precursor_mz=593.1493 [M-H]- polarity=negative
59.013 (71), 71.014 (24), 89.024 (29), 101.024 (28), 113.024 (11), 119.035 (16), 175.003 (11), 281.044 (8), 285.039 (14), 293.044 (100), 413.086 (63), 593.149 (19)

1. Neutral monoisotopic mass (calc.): 594.1585
2. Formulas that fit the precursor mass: C29H24F2N4O8 (+0.6 ppm), C27H30O15 (-3.2 ppm), C28H35Cl2F3O4S (-3.3 ppm); 446 CHNOPSFCl formulas within 5 ppm
3. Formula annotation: C27H30O15
4. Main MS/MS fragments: 413.086 C21H17O9-, 293.044 C17H9O5-, 59.013 C2H3O2-
5. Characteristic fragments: 113.024 = hexuronic-acid or hexose ring fragment, 59.013 = acetate or sugar cross-ring ion
6. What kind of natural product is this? Shikimates and Phenylpropanoids / Flavonoids
7. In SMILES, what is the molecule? O=c1cc(-c2ccc(O)cc2)oc2c(C3OC(CO)C(O)C(O)C3OC3OC(CO)C(O)C(O)C3O)c(O)cc(O)c12
8. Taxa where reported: Cannabis sativa, Trollius ledebouri, Adonis aleppica
9. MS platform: Orbitrap ID-X
10. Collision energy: merged NCE 20/30/60
